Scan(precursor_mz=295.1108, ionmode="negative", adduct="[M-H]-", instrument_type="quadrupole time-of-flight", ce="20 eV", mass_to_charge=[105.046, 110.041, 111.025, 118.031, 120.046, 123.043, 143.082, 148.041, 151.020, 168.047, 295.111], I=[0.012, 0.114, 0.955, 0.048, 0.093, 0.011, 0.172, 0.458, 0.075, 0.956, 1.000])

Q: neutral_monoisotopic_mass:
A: 296.1172
Q: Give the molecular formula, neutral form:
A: C14H17FN2O4
Q: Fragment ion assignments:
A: 168.047 C8H7FNO2-, 148.041 C8H6NO2-, 111.025 C6H4FO-
Q: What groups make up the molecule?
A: amide; alcohol; benzene ring; piperidine; aryl fluoride
Q: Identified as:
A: 1-[2-(2-fluorophenoxy)acetyl]-4-hydroxypiperidine-4-carboxamide
Q: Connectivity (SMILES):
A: NC(=O)C1(O)CCN(C(=O)COc2ccccc2F)CC1
